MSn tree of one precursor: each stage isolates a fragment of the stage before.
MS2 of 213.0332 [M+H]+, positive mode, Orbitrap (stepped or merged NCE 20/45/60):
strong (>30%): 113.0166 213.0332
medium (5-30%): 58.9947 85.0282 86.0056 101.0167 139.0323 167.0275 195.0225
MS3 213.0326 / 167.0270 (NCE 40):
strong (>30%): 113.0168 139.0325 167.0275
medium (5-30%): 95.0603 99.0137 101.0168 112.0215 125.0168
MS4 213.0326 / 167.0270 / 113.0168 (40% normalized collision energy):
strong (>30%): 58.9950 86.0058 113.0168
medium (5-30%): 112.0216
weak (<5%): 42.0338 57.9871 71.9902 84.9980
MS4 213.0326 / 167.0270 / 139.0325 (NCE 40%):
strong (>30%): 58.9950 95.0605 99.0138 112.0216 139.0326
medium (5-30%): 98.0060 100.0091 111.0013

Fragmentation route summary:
C8H9N2O3S+, minus CH2O2 gives C7H7N2OS+, minus C3H2O gives C4H5N2S+
C8H9N2O3S+, minus CH2O2 gives C7H7N2OS+, minus CO gives C6H7N2S+
Neutral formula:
C8H8N2O3S
Canonical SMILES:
O=C(O)C1CC(=O)N(c2nccs2)C1
